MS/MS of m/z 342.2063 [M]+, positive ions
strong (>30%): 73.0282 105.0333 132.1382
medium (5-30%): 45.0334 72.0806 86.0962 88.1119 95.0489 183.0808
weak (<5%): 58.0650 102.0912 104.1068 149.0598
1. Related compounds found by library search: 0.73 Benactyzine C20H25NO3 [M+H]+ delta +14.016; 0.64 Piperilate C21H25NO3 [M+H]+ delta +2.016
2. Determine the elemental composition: C21H28NO3+
3. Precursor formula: C21H28NO3+
4. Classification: Benzene and substituted derivatives / Diphenylmethanes
5. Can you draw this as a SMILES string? CC[N+](C)(CC)CCOC(=O)C(O)(c1ccccc1)c1ccccc1
6. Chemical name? Methylbenactyzium
7. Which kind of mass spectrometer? Orbitrap ID-X
8. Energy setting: 60% (normalized)
